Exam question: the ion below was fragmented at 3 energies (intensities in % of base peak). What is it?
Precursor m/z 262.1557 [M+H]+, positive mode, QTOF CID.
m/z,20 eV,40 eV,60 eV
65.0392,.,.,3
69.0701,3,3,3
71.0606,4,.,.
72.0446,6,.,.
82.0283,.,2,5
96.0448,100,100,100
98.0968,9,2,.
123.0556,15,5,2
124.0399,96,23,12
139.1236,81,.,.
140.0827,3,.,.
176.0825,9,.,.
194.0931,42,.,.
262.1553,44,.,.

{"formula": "C14H19N3O2", "smiles": "Cc1cc(CC(=O)N(CCC#N)CC2CCC2)no1"}
